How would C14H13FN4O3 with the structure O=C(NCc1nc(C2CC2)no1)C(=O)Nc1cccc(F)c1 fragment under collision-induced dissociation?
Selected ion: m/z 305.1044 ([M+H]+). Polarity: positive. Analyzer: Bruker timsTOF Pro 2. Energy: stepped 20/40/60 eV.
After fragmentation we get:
ions <- data.frame(MZ = c(195.057, 110.040, 95.030, 138.035, 83.060, 305.104, 140.083, 112.056, 83.029, 109.040, 166.062, 123.056, 111.056, 75.023, 150.068, 74.015),
  I = c(100, 60, 47, 47, 35, 24, 22, 18, 16, 15, 13, 9, 8, 8, 4, 3),
  label = c("C9H8FN2O2+", "C6H5FN+", "C6H4F+", "C7H5FNO+", "C4H7N2+", "C14H14FN4O3+", NA, "C6H7FN+", NA, "C5H5N2O+", NA, NA, "C5H7N2O+", "C6H3+", NA, NA))
